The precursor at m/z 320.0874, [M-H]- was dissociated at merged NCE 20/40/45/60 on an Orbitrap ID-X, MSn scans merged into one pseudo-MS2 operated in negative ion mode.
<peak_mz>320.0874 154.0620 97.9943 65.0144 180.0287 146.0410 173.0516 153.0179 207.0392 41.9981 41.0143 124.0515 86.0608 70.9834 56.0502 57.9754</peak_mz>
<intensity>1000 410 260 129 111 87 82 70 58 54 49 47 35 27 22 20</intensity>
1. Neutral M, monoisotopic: 321.0947
2. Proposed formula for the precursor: C15H15FN3O2S-
3. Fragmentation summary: 207.0392 C10H8FN2S-; 97.9943 C3H2N2S-; 86.0608 C4H8NO-; 65.0144 C3HN2-; 41.9981 CNO-; 41.0143 CHN2-
4. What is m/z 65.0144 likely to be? C3HN2-
5. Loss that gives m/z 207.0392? C5H7NO2
6. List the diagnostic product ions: 41.9981 = cyanate
7. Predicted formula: C15H16FN3O2S
8. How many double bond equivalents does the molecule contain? 9
9. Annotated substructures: urea, benzene ring, morpholine, thiazole, aryl fluoride
10. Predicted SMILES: O=C(Nc1ncc(Cc2cccc(F)c2)s1)N1CCOCC1
